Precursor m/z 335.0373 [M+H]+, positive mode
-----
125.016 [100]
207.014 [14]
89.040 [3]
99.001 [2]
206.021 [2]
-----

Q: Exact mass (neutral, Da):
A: 334.0291
Q: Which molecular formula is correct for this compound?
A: C14H11ClN4O2S
Q: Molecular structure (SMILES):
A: c1cc(COC(=O)Cc2csc(-c3nnc[nH]3)n2)ccc1Cl
Q: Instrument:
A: Bruker timsTOF Pro 2
Q: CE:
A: 40 eV
Q: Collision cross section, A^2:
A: 178.6
